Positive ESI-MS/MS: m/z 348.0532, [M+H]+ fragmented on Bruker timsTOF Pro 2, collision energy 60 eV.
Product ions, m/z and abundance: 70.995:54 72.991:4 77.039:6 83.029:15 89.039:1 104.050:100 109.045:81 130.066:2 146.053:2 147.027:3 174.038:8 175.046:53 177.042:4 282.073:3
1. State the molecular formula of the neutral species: C17H14FNO2S2
2. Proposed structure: O=S(=O)(Cc1csc(-c2ccccc2)n1)Cc1ccccc1F
3. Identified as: 4-{[(2-fluorophenyl)methanesulfonyl]methyl}-2-phenyl-1,3-thiazole
